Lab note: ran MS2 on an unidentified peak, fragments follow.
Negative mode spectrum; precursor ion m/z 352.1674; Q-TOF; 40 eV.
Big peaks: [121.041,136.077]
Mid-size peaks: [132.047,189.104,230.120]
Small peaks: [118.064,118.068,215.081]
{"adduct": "[M-H]-", "neutral_mass": "353.1739", "formula": "C20H23N3O3", "smiles": "O=C(Nc1ccc(CCO)cc1)C1CCN(C(=O)c2ccccn2)CC1"}
